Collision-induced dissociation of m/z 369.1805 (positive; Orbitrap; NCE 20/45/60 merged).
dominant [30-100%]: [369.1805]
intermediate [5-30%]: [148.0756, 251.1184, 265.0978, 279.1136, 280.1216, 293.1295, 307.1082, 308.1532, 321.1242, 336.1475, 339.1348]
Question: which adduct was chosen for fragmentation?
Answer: [M+H]+
Question: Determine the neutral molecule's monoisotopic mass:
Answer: 368.1736
Question: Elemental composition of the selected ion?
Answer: C21H25N2O4+
Question: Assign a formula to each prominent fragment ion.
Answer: 339.1348 C19H19N2O4+, 336.1475 C20H20N2O3+, 321.1242 C19H17N2O3+, 308.1532 C19H20N2O2+, 307.1082 C18H15N2O3+, 293.1295 C18H17N2O2+, 280.1216 C17H16N2O2+, 279.1136 C17H15N2O2+
Question: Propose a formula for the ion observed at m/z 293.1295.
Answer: C18H17N2O2+
Question: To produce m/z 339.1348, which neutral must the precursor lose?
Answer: C2H6
Question: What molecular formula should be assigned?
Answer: C21H24N2O4
Question: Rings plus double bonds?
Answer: 11
Question: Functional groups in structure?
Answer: methoxy, benzene ring, pyrazole
Question: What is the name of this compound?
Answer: Tubulin inhibitor 1
Question: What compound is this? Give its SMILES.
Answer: CCOc1ccc(-c2cn(C)nc2-c2cc(OC)c(OC)c(OC)c2)cc1
